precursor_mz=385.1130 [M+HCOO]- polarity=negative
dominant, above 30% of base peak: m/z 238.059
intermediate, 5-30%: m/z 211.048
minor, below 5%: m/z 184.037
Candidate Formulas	C15H15F3N4O2 (+0.3 ppm), C11H21ClN4O6 (-0.5 ppm), C8H15F3N10S (-1.8 ppm); 40 CHNOPSFCl formulas within 5 ppm
Formula	C15H15F3N4O2
Smiles	CC(CO)NC(=O)Nc1cnc(-c2cccc(C(F)(F)F)c2)cn1
Instrument	Orbitrap ID-X
Collision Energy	NCE 60%
